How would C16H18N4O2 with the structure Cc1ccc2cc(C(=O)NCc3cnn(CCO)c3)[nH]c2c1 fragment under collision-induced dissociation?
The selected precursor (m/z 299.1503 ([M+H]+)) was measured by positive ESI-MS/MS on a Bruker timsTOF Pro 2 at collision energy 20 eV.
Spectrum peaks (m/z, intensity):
strong (>30%): 113.0713 [C5H9N2O+] 125.0714 [C6H9N2O+] 158.0606 [C10H8NO+]
medium (5-30%): 144.0815
weak (<5%): 81.0452 [C4H5N2+] 95.0607 [C5H7N2+] 299.1505 [C16H19N4O2+]
